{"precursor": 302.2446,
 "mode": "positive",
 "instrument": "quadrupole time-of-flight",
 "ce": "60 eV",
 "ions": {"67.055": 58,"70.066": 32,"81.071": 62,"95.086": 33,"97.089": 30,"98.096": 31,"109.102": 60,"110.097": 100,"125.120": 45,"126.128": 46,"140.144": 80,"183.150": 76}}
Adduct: [M+H]+
Formula: C15H31N3O3
Rdbe: 2
Groups: alcohol, methoxy, tertiary amine, urea, piperidine
Smiles: COCCC(CO)NC(=O)NCC1N(C)CCCC1(C)C
Name: 3-(1-hydroxy-4-methoxybutan-2-yl)-1-[(1,3,3-trimethylpiperidin-2-yl)methyl]urea
